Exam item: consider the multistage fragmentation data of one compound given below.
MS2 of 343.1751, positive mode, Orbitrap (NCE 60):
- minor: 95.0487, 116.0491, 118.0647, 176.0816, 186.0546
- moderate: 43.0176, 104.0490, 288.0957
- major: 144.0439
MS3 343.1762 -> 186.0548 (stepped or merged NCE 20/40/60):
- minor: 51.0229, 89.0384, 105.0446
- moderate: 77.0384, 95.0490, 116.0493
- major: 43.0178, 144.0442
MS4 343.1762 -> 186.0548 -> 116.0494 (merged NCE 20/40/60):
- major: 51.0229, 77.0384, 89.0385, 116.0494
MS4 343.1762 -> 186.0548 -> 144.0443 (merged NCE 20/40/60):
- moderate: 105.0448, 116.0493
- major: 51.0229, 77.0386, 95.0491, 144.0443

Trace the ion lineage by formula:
C18H23N4O3+ -(C7H15N3O)-> C11H8NO2+ -(C3H2O2)-> C8H6N+
C18H23N4O3+ -(C7H15N3O)-> C11H8NO2+ -(C2H2O)-> C9H6NO+
- Precursor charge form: [M+H]+
- what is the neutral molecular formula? C18H22N4O3
- Structure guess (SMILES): Cc1onc(-c2ccccc2)c1C(=O)NNC(=O)NC1CCCCC1
